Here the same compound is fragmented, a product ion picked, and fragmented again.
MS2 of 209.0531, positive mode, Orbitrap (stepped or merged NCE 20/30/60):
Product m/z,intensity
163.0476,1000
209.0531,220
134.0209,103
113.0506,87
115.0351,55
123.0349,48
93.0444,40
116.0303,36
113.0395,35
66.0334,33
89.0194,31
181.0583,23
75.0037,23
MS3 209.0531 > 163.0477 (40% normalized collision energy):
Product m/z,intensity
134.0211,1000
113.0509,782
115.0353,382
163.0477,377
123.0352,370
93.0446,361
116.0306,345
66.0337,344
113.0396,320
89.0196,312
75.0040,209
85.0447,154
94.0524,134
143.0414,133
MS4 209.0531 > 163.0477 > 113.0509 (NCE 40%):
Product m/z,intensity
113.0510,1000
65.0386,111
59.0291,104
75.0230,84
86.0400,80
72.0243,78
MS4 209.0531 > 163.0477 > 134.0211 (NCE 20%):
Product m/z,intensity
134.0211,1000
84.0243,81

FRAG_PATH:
C7H8F3N2O2+ -(CH2O2)-> C6H6F3N2+ -(CF2)-> C5H6FN2+
C7H8F3N2O2+ -(CH2O2)-> C6H6F3N2+ -(CH3N)-> C5H3F3N+
ADDUCT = [M+H]+
FORMULA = C7H7F3N2O2
SMILES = FC(F)(F)c1cc(C)n(CC(=O)O)n1
